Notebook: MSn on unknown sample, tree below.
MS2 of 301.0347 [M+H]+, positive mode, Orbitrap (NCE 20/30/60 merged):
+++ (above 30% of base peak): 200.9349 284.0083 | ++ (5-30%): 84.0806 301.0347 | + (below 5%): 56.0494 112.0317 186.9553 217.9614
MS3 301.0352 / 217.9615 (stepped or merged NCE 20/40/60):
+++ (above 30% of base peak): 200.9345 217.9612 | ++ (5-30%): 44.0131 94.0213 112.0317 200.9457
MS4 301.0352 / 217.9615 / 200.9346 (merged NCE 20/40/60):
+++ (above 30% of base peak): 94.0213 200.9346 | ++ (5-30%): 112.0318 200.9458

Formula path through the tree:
C12H15BrFN2O+, minus C5H9N gives C7H6BrFNO+, minus H3N gives C7H3BrFO+
1. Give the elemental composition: C12H14BrFN2O
2. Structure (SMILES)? NCC1CCCN1C(=O)c1ccc(Br)cc1F
